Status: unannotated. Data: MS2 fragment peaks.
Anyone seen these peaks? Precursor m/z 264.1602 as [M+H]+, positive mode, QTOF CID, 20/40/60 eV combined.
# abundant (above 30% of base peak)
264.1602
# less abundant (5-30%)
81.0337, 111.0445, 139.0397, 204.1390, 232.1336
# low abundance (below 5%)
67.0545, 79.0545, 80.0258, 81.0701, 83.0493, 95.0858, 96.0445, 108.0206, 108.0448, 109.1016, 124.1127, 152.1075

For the [M+H]+ case the neutral comes to 264.1602 - 1.0073 = 263.1529 Da.
Even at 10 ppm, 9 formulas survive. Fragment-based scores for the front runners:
C15H21NO3 +3.0 ppm, 100%
C9H22N5O2P +6.9 ppm, 76%
C8H18FN7O2 +8.8 ppm, 64%
Going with C15H21NO3 here - most fragments fit it, +3.0 ppm off, RDBE 6.
Fragment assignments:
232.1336 C14H18NO2+, loss of methanol (CH4O)
204.1390 C13H18NO+, loss of C2H4O2
139.0397 C7H7O3+, loss of C8H15N
111.0445 C6H7O2+, loss of C9H15NO
81.0337 C5H5O+, loss of C10H17NO2
Assign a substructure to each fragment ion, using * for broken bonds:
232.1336 *Cc1ccc(C(=O)N2CC3CCCCC3C2)o1
139.0397 *C(=O)c1ccc(COC)o1
111.0445 *c1ccc(COC)o1
81.0337 *Cc1ccc(*)o1
On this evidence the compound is 2-[5-(methoxymethyl)furan-2-carbonyl]-octahydro-1H-isoindole (C15H21NO3), SMILES COCc1ccc(C(=O)N2CC3CCCCC3C2)o1.
